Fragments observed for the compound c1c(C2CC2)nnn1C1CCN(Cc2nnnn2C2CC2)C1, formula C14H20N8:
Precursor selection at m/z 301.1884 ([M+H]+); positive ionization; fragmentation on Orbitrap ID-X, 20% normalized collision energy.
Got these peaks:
82.0651 18 (C5H8N+)
84.0808 25 (C5H10N+)
95.0604 5
120.0809 4
134.0965 3
135.0918 14 (C8H11N2+)
163.1231 100
164.1184 8 (C9H14N3+)
191.1293 16 (C10H15N4+)
301.1888 2 (C14H21N8+)
